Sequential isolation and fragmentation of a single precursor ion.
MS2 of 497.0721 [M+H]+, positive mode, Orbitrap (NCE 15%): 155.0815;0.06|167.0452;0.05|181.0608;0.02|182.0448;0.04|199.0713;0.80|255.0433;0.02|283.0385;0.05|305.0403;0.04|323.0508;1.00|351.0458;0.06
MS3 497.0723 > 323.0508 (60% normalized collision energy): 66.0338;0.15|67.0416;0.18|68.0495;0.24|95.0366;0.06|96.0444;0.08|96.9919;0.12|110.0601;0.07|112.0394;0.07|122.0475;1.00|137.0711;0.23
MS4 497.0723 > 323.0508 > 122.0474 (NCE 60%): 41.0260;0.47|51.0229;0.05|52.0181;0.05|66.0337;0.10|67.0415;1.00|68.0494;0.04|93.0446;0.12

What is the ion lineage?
C15H19F2N6O7S2+ -(C4H6N4O2S)-> C11H13F2N2O5S+ -(C5H7F2O4S)-> C6H6N2O+
1. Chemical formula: C15H18F2N6O7S2
2. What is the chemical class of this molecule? Organic acids and derivatives > Carboxylic acids and derivatives > Amino acids, peptides, and analogues
3. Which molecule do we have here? Flomoxef
4. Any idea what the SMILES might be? COC1(NC(=O)CSC(F)F)C(=O)N2C(C(=O)O)=C(CSc3nnnn3CCO)COC21
